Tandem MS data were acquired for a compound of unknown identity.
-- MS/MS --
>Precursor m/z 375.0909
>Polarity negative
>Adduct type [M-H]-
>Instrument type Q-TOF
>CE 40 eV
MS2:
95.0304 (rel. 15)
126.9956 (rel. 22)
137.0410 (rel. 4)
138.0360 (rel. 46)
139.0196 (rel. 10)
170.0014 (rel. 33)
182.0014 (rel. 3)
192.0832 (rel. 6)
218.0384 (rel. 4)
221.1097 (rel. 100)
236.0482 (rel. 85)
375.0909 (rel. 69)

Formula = C19H18ClFN2O3
Smiles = O=C(c1cc(Cl)ccc1O)N1CCC(NC(=O)c2ccc(F)cc2)CC1
